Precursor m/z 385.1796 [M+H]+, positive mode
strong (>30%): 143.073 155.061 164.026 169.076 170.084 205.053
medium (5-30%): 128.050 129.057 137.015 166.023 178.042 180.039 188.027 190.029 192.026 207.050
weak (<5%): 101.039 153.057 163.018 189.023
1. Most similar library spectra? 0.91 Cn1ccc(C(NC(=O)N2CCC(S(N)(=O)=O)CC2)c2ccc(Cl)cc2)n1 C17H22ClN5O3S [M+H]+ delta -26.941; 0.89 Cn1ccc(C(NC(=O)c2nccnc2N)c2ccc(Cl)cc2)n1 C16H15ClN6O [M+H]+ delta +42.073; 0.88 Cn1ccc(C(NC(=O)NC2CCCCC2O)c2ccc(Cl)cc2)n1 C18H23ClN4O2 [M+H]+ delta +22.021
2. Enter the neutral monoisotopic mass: 384.1717
3. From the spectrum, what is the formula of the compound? C21H25ClN4O
4. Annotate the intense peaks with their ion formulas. 170.084 C11H10N2+, 169.076 C11H9N2+, 155.061 C10H7N2+
5. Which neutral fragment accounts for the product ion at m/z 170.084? C10H16ClN2O
6. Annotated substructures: urea, benzene ring, pyrrolidine, pyrazole, aryl chloride
7. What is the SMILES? Cn1ccc(C(NC(=O)N2CC3C4CCC(C4)C3C2)c2ccc(Cl)cc2)n1
8. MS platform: Bruker timsTOF Pro 2
9. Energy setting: 60 eV
10. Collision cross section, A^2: 195.7
